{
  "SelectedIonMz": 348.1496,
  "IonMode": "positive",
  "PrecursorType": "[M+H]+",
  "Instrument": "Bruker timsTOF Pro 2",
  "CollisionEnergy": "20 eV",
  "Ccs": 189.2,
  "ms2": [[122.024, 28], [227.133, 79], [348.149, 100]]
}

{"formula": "C16H21N5O2S", "rdbe": "9", "groups": "amide, pyridine, piperazine", "smiles": "CC(C)Cc1nsc(N2CCN(C(=O)c3ccc(=O)[nH]c3)CC2)n1"}
